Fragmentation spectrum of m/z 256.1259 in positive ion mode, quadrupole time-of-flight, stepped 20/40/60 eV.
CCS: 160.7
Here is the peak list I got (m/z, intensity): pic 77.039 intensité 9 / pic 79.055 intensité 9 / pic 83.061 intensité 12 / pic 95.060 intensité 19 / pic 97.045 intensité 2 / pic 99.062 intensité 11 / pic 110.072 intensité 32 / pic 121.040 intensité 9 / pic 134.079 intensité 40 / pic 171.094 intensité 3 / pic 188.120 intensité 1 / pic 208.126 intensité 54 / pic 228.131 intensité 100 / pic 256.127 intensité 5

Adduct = [M+H-CH3OH]+
Fragments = 228.131 C11H16F2N3+; 134.079 C6H10F2N+; 121.040 C6H5N2O+; 99.062 C6H8F+; 95.060 C5H7N2+; 83.061 C4H7N2+
Formula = C13H19F2N3O2
Smiles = COC(C(=O)NC1CCC(F)(F)CC1)c1cnn(C)c1
